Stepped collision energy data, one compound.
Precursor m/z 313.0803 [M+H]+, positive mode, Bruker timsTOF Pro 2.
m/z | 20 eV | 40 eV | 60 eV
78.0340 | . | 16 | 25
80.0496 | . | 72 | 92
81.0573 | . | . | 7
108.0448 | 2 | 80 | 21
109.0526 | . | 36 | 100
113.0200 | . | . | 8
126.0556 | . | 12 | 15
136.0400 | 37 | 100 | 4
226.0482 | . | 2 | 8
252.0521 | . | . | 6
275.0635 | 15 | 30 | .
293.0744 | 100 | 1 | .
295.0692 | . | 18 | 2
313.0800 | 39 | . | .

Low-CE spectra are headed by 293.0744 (C14H11F2N2O3+); high-CE spectra are headed by 109.0526 (C6H7NO+).
FRAGMENTS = 295.0692 C14H10F3N2O2+; 293.0744 C14H11F2N2O3+; 109.0526 C6H7NO+; 108.0448 C6H6NO+; 80.0496 C5H6N+; 78.0340 C5H4N+
FORMULA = C14H11F3N2O3
SMILES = Cn1ccc(C(=O)Nc2cc(C(F)(F)F)ccc2O)cc1=O
NAME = N-[2-hydroxy-5-(trifluoromethyl)phenyl]-1-methyl-2-oxo-1,2-dihydropyridine-4-carboxamide
